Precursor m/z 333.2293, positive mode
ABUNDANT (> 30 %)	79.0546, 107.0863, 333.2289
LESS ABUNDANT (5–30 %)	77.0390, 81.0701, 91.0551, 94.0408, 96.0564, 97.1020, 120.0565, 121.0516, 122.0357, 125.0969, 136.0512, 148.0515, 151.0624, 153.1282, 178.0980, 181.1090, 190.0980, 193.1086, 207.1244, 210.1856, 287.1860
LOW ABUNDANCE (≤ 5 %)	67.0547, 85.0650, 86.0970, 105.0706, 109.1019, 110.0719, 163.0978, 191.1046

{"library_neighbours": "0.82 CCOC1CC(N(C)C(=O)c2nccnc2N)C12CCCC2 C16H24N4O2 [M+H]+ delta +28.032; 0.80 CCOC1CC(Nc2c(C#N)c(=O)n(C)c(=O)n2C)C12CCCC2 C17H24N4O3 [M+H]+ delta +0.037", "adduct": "[M+H]+", "formula": "C18H28N4O2", "smiles": "CCCN(C(=O)c1nccnc1N)C1CC(OCC)C12CCCC2", "instrument": "Bruker timsTOF Pro 2", "collision_energy": "stepped 20/40/60 eV", "ccs": "187.4"}
